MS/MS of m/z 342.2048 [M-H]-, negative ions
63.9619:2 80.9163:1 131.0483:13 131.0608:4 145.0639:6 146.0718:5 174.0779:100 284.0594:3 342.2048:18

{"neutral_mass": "343.2121", "candidate_formulas": "C17H25N7O (+0.1 ppm), C19H28F3NO (-0.6 ppm), C15H30N5O2P (-4.8 ppm); 11 CHNOPSFCl formulas within 5 ppm", "formula": "C17H25N7O", "precursor_ion": "C17H24N7O-", "smiles": "Cc1nnnn1-c1cccc(NC(=O)NCCN2CCC(C)CC2)c1", "instrument": "Orbitrap ID-X", "collision_energy": "stepped or merged NCE 20/30/60"}
